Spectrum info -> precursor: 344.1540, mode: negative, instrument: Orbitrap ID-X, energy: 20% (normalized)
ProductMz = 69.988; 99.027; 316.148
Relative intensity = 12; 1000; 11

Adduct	[M-H]-
Neutral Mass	345.1623
Formula	C17H23N5OS
Smiles	CCCc1nnsc1C(=O)NCC1CCN(c2ccncc2)CC1
